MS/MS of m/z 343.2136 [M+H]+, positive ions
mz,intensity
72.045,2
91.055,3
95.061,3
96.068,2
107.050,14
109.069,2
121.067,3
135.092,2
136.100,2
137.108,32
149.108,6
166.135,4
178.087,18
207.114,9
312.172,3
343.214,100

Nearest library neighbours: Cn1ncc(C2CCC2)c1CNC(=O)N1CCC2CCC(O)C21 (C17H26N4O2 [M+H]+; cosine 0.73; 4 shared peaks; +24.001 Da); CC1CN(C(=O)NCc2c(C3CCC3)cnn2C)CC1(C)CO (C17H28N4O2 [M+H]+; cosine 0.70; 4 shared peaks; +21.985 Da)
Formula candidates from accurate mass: C19H26N4O2 (+2.2 ppm), C12H31FN6S2 (+8.1 ppm), C9H30N10S2 (-9.7 ppm); 33 CHNOPSFCl formulas within 10 ppm
Which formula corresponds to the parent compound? C19H26N4O2
Give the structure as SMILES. CNC(=O)COc1ccccc1CNCC1CCCn2cc(C)nc21
Identity: N-methyl-2-(2-{[({2-methyl-5H,6H,7H,8H-imidazo[1,2-a]pyridin-8-yl}methyl)amino]methyl}phenoxy)acetamide
Instrument: Bruker timsTOF Pro 2
CE: 20/40/60 eV combined
Collision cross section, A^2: 183.4
